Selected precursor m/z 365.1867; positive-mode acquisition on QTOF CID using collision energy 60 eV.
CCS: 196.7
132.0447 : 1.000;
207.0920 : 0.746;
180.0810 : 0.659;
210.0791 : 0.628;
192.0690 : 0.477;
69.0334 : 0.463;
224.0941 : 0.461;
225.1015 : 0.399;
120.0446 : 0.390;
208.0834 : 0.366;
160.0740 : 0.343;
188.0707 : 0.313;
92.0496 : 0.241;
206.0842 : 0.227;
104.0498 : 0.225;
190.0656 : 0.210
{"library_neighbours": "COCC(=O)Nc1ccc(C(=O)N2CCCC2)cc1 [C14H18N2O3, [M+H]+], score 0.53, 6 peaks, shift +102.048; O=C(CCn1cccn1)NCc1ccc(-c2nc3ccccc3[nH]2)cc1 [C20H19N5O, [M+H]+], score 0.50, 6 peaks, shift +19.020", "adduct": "[M+H]+", "candidate_formulas": "C22H24N2O3 (+2.0 ppm), C17H25ClN6O (+4.4 ppm), C13H29N6O2PS (-4.4 ppm), C17H30FO5P (-5.7 ppm), C14H25FN4O6 (+9.9 ppm); 61 CHNOPSFCl formulas within 10 ppm", "formula": "C22H24N2O3", "fragments": "225.1015 C14H13N2O+, 224.0941 C14H12N2O+, 210.0791 C13H10N2O+, 207.0920 C14H11N2+, 192.0690 C13H8N2+, 180.0810 C13H10N+, 132.0447 C8H6NO+, 69.0334 C4H5O+", "smiles": "O=C(Nc1cccc(COCC2CC2)c1)c1cccc(NC(=O)C2CC2)c1"}
